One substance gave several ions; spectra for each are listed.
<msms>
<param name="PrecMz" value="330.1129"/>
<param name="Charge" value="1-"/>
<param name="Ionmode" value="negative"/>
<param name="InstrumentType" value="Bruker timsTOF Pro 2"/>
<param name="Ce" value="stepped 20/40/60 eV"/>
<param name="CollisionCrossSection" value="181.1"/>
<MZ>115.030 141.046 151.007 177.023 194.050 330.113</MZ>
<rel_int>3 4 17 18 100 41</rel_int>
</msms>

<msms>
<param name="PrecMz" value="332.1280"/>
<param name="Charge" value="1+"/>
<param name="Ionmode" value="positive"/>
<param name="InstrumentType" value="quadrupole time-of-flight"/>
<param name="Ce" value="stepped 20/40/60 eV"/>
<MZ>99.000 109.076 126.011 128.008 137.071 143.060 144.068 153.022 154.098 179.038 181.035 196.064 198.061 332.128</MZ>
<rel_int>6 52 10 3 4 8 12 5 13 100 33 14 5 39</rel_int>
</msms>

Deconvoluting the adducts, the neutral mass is 331.1202 from 330.1129 as [M-H]-, 331.1207 from 332.1280 as [M+H]+.
Q: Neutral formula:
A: C16H18ClN5O
Q: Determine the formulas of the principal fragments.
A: from the [M+H]+ precursor, 196.064 C9H11ClN3+; 179.038 C9H8ClN2+; 154.098 C7H12N3O+; 144.068 C9H8N2+; 109.076 C6H9N2+
Q: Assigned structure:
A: Cc1n[nH]c(C)c1CC(=O)NC(C)c1nc2cc(Cl)ccc2[nH]1
